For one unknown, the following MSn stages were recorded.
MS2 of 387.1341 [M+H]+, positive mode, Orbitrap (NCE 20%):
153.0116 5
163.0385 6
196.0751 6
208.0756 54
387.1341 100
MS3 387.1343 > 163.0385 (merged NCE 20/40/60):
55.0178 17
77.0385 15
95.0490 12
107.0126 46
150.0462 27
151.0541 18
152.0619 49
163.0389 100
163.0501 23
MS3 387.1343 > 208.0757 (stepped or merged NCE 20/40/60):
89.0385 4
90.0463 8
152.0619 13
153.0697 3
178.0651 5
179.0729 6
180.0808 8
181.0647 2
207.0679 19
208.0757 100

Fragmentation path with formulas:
C23H19N2O4+ -(C14H12N2O)-> C9H7O3+
C23H19N2O4+ -(C9H9NO3)-> C14H10NO+
1. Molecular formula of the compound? C23H18N2O4
2. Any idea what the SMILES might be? c1c(C(=O)NCc2ccc(-c3nc4ccccc4o3)cc2)ccc2c1OCCO2
